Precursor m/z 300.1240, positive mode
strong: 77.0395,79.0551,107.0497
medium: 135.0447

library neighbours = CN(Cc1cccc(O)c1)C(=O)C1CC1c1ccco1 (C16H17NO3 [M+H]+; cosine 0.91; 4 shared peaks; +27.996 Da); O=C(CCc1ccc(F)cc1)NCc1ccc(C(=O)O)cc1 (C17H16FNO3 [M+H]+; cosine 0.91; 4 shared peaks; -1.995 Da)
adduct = [M+H]+
candidate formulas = C17H17NO4 (+3.2 ppm), C17H18ClN3 (-7.4 ppm), C10H14FN7O3 (+8.4 ppm); 32 CHNOPSFCl formulas within 10 ppm
formula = C17H17NO4
fragments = 135.0447 C8H7O2+, 107.0497 C7H7O+, 79.0551 C6H7+, 77.0395 C6H5+
smiles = COC(=O)Cc1ccccc1NC(=O)c1ccoc1C1CC1
name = methyl 2-[2-(2-cyclopropylfuran-3-amido)phenyl]acetate
instrument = Bruker timsTOF Pro 2
collision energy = 40 eV
ccs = 168.9
